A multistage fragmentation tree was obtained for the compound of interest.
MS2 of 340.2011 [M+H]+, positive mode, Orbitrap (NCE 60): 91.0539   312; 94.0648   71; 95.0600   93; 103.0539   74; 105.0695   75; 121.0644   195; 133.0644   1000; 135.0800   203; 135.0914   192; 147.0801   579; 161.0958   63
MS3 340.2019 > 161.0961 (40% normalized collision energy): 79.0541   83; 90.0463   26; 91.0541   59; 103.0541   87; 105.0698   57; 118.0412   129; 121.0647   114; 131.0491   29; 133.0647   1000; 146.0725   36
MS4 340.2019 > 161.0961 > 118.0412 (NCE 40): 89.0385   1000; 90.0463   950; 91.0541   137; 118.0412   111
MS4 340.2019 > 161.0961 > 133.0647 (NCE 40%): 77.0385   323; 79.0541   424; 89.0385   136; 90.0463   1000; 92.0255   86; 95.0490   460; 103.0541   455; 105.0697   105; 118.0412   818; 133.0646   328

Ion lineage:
C20H26N3O2+ -(C9H13N3O)-> C11H13O+ -(C3H7)-> C8H6O+
C20H26N3O2+ -(C9H13N3O)-> C11H13O+ -(C2H4)-> C9H9O+
Empirical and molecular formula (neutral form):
C20H25N3O2
Identify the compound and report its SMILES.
n1cc(C2CCN(C(=O)C3(c4ccc(OC)cc4)CCC3)C2)cn1C
